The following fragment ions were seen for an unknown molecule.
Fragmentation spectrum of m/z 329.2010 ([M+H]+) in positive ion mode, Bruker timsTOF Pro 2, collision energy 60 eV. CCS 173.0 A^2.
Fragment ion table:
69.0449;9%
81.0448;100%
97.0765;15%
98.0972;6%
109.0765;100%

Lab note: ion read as [M+H]+, so M = 329.2010 - 1.0073 = 328.1937 Da.
Taking C15H28N4O2S from the 24 candidates at 10 ppm (+1.3 ppm error, RDBE 4).
So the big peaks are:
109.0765 C6H9N2+, loss of C9H20N2O2S
98.0972 C6H12N+, loss of C9H17N3O2S
97.0765 C5H9N2+, loss of C10H20N2O2S
81.0448 C4H5N2+, loss of C11H24N2O2S
69.0449 C3H5N2+, loss of C12H24N2O2S
Substructure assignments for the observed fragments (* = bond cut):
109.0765 *Cc1nccn1CC
98.0972 *C1CCN(*)CC1C
97.0765 *c1nccn1CC
69.0449 *c1nccn1*
Answer: C15H28N4O2S, CCn1ccnc1CNC1CCN(S(=O)(=O)C(C)C)CC1C
